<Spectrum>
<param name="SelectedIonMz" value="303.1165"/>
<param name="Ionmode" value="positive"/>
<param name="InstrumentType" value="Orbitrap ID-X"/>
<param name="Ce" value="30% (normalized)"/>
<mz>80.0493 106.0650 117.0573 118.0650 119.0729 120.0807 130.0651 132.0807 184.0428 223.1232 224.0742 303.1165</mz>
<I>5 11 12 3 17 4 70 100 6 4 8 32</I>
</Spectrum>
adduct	[M+H]+
neutral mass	302.1089
candidate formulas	C16H18N2O2S (+1.1 ppm), C12H21ClF2O4 (-1.4 ppm), C15H20ClFO3 (+2.4 ppm); 24 CHNOPSFCl formulas within 5 ppm
formula	C16H18N2O2S
precursor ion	C16H19N2O2S+
smiles	CS(=O)(=O)c1ccccc1N1CCCC1c1cccnc1
